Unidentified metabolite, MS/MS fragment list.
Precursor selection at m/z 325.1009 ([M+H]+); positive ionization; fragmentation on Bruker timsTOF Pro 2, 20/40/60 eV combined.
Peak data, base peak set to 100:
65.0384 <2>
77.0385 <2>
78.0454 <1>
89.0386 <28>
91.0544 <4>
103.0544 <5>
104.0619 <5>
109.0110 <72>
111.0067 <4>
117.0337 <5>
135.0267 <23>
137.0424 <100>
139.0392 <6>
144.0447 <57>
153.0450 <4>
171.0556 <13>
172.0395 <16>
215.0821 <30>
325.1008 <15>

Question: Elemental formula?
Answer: C18H16N2O2S
Question: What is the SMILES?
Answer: O=C(NCCSc1ccccc1)c1cc2ccccc2c(=O)[nH]1
